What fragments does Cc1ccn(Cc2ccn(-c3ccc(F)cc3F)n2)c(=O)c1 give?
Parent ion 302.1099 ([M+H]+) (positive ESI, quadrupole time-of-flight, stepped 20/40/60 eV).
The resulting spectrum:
+++ > 30 % at m/z 193.058 [C10H7F2N2+].
++ 5–30 % at m/z 113.020 [C6H3F2+],140.031,153.039,166.047,302.111 [C16H14F2N3O+].
+ ≤ 5 % at m/z 120.025,126.031,146.041 [C9H5FN+],152.031,164.035,173.052.
CCS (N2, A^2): 165.8
